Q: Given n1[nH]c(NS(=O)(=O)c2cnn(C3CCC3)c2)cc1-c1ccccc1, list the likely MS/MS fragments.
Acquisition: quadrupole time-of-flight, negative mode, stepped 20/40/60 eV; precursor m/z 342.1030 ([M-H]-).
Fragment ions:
m/z,Relative intensity
342.103,1.00
185.039,0.67
121.077,0.56
93.046,0.20
157.008,0.04
Ion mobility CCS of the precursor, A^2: 184.8
